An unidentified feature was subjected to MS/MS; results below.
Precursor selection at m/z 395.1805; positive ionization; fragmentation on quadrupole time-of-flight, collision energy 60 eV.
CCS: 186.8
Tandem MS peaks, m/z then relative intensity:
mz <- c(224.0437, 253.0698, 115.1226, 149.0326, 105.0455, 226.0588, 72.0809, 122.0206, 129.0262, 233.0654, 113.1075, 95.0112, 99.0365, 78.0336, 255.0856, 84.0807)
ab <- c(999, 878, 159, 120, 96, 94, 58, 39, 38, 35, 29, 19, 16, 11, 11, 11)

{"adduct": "[M+H]+", "formula": "C18H21F3N6O", "groups": "amide; tertiary amine; aniline nitrogen; pyridine; piperazine; pyrimidine; trifluoromethyl", "smiles": "N1(C(=O)CNc2cc(C(F)(F)F)nc(-c3cccnc3)n2)CCN(CC)CC1"}
